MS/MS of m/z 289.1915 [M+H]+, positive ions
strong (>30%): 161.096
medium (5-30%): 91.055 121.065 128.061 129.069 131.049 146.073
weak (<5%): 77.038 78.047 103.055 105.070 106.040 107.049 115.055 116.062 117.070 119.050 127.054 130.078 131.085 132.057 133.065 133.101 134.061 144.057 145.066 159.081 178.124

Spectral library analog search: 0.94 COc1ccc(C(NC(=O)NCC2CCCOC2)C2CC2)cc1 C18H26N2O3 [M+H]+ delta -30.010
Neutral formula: C17H24N2O2
IHD? 7
Any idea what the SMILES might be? COc1ccc(C(NC(=O)NC2(C)CCC2)C2CC2)cc1
Annotated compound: 1-[cyclopropyl(4-methoxyphenyl)methyl]-3-(1-methylcyclobutyl)urea
Which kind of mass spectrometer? Bruker timsTOF Pro 2
CE: 20/40/60 eV combined
